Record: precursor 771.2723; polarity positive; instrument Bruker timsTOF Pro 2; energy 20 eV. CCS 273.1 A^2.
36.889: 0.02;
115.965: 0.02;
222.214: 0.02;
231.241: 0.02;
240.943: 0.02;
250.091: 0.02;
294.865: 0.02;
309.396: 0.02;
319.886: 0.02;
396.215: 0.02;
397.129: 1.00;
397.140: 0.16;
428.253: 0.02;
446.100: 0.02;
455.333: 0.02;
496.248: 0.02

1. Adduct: [2M+Na]+
2. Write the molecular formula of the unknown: C18H22N4O3S
3. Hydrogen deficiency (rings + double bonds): 10
4. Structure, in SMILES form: N1(C(=O)C2CCC(NC(=O)c3cc(C#N)c(SC)[nH]c3=O)C2)CCCC1
